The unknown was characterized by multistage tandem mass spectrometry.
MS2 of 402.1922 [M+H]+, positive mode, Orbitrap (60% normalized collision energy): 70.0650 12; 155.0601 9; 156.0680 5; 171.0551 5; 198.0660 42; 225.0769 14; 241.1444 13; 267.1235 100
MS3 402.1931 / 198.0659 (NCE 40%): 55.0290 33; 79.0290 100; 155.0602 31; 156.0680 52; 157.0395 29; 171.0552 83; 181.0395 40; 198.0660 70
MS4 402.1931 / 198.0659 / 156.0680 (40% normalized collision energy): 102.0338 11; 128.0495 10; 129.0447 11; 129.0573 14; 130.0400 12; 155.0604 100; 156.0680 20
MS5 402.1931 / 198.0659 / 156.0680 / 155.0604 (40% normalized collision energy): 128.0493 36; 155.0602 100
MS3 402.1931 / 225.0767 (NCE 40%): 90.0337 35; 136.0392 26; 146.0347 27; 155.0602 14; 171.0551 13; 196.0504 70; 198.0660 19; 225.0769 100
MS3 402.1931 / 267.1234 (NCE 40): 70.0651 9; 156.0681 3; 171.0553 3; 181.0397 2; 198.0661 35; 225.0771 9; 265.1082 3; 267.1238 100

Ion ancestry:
C23H24N5O2+, minus C12H16N2O gives C11H8N3O+, minus CNO gives C10H8N2+, minus H gives C10H7N2+
C23H24N5O2+, minus C11H15NO gives C12H9N4O+
C23H24N5O2+, minus C8H9NO gives C15H15N4O+
FORMULA	C23H23N5O2
NAME	3-(3-ACETYLPHENYL)-1-{3-[6-(PYRROLIDIN-1-YL)PYRIDAZIN-3-YL]PHENYL}UREA
SMILES	CC(=O)c1cccc(NC(=O)Nc2cccc(-c3ccc(N4CCCC4)nn3)c2)c1
